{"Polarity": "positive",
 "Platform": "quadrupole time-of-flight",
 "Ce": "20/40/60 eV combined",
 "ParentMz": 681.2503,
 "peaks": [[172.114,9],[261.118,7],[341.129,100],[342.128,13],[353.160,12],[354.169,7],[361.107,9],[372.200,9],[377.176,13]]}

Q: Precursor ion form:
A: [2M+H]+
Q: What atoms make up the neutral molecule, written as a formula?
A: C19H17FN2O3
Q: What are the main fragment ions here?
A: 341.129 C19H18FN2O3+
Q: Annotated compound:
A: 5-(3-fluorophenyl)-1-{5-methylfuro[3,2-b]pyridine-2-carbonyl}pyrrolidin-3-ol
Q: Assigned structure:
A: Cc1ccc2oc(C(=O)N3CC(O)CC3c3cccc(F)c3)cc2n1
